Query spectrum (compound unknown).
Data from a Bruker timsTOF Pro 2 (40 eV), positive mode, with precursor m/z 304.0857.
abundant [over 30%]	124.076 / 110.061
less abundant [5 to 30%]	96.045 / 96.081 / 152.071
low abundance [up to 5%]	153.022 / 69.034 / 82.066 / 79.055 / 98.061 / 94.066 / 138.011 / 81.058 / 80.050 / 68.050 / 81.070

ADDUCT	[M+H]+
FORMULA	C15H14ClN3O2
SMILES	c1nc(CCCc2nc(-c3ccccc3Cl)no2)oc1C
